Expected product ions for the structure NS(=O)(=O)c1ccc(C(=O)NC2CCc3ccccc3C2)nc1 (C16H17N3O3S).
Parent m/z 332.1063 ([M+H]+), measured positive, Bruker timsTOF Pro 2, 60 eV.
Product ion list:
78.0342 6
91.0544 100
115.0548 12
116.0619 21
129.0700 13
131.0854 24
157.0068 5
CCS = 182.8
